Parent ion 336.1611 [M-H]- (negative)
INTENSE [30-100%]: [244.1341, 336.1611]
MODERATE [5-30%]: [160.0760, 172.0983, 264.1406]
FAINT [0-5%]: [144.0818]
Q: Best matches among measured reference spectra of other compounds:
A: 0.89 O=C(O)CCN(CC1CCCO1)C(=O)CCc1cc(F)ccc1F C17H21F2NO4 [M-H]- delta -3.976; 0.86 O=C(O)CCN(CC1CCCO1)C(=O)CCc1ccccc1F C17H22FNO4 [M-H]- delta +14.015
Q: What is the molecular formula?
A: C18H24FNO4
Q: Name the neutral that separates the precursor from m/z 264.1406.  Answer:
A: C3H4O2
Q: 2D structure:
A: CC(Cc1ccccc1F)C(=O)N(CCC(=O)O)CC1CCCO1
Q: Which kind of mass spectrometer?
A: Bruker timsTOF Pro 2
Q: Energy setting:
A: 20 eV
Q: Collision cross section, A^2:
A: 189.6
